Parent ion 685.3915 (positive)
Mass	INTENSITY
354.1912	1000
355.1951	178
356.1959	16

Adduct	[2M+Na]+
Formula	C17H25N5O2
Instrument	Bruker timsTOF Pro 2
Collision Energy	40 eV
Ccs	258.7
